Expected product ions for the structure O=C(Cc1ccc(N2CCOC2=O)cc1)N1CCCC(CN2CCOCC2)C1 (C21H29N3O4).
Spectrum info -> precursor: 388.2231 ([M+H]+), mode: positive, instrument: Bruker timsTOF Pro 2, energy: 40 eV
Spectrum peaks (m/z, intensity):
Short [below 5%]	140.1073 102.0917
Medium [5-30%]	301.1547 217.0968 185.1653 132.0812
Tall [above 30% of base peak]	388.2238 176.0710 100.0761 98.0968
